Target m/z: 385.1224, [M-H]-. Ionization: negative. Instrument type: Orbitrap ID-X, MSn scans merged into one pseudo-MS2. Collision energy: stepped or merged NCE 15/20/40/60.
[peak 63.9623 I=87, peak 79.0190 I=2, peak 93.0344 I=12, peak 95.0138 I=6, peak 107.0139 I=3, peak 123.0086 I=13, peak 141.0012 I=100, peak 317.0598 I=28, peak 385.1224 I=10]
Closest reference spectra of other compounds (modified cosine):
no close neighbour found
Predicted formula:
C20H22N2O4S
Assigned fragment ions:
141.0012 C6H5O2S-, 63.9623 O2S-
RDBE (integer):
11
SMILES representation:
O=S(=O)(c1ccccc1)C1CC(NC(=O)c2cccc(C(=O)N(C)C)c2)C1
